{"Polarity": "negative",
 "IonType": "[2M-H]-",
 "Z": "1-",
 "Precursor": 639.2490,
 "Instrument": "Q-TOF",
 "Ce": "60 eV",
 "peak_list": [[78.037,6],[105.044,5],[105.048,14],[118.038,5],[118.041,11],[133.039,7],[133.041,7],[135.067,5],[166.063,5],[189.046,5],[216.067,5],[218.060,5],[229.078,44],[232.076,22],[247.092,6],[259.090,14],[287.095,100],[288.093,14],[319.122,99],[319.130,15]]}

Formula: C15H17FN4O3
Fragments: 319.122 C15H16FN4O3-; 287.095 C14H12FN4O2-; 118.041 C6H4N3-
Smiles: c1cc(C(=O)N2CC(OC)C(c3c[nH]nn3)C2)cc(F)c1CO
